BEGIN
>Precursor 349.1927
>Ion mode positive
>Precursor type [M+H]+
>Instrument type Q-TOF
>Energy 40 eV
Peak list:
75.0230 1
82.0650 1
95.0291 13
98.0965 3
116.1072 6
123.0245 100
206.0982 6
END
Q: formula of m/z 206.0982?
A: C12H13FNO+
Q: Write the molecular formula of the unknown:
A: C19H25FN2O3
Q: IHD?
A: 8
Q: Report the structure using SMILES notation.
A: CC1CN(C(=O)C2CCN(C(=O)c3ccc(F)cc3)CC2)CC(C)O1
Q: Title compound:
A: 4-[1-(4-fluorobenzoyl)piperidine-4-carbonyl]-2,6-dimethylmorpholine
